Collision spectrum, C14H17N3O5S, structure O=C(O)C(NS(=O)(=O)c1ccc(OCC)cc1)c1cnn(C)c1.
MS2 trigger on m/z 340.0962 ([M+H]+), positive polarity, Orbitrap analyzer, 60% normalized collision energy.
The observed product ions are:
42.034   0.10
56.050   0.10
66.034   0.11 C4H4N+
67.042   0.11
68.050   0.19
69.045   0.21 C3H5N2+
83.061   0.54 C4H7N2+
96.056   1.00 C4H6N3+
109.029   0.06
110.072   0.29 C5H8N3+
111.056   0.40 C5H7N2O+
139.051   0.10 C6H7N2O2+
